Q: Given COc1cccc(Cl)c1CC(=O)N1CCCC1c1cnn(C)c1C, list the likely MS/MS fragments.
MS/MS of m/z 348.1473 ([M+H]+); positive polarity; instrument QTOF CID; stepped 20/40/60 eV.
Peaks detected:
add_peak(149.1076, 100); add_peak(70.0656, 68); add_peak(155.0260, 44); add_peak(125.0155, 44); add_peak(348.1476, 39); add_peak(166.1342, 32); add_peak(109.0766, 10); add_peak(252.0788, 8); add_peak(127.0312, 6); add_peak(108.0811, 6); add_peak(147.0919, 5); add_peak(89.0390, 5); add_peak(133.0765, 5); add_peak(91.0546, 5); add_peak(134.0838, 5); add_peak(123.0927, 4); add_peak(137.1075, 3); add_peak(99.0000, 3); add_peak(97.0764, 3); add_peak(93.0576, 3)
CCS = 179.1
